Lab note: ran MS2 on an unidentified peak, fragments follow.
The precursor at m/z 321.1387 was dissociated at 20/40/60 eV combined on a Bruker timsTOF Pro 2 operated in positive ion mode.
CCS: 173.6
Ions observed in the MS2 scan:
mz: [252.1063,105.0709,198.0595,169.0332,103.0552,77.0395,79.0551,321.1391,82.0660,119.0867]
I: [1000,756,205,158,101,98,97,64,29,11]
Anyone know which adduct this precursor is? [M+H]+
Assigned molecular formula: C15H20N4O2S
Translate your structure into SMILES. Cc1ccc(C)c(S(=O)(=O)N2CCCC(n3ccnn3)C2)c1
Compound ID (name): 1-(2,5-dimethylbenzenesulfonyl)-3-(1H-1,2,3-triazol-1-yl)piperidine
